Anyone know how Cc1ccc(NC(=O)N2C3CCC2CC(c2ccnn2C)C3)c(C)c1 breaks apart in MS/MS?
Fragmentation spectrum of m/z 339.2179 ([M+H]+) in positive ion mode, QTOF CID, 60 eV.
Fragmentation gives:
moz = [77.039,80.051,82.066,83.061,91.055,93.070,94.066,95.061,106.066,107.074,109.076,110.097,120.081,121.077,123.093,133.076,147.092,159.094,175.124,192.150]
rel_int = [31,17,65,11,27,34,8,41,6,6,23,41,31,6,10,13,11,10,11,100]
Collision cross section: 189.5
